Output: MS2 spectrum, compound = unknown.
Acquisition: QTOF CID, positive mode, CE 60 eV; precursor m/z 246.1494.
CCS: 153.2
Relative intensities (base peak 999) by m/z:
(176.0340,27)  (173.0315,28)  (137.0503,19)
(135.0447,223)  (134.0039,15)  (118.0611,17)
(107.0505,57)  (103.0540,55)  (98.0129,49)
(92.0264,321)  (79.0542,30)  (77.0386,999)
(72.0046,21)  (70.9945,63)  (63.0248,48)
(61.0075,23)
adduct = [M+H-H2O]+
formula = C15H21NO3
rdbe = 6
groups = amide, alcohol, methoxy, benzene ring, piperidine
smiles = COc1ccc(C(=O)N2CCCCC2C(C)O)cc1
name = 1-[1-(4-methoxybenzoyl)piperidin-2-yl]ethan-1-ol
